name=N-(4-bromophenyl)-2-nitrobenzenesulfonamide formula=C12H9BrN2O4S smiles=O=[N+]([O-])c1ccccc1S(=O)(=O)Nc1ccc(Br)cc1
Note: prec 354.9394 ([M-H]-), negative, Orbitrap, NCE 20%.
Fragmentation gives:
strong (>30%): 354.9396
medium (5-30%): 45.9933 78.9189 290.9779 307.9393
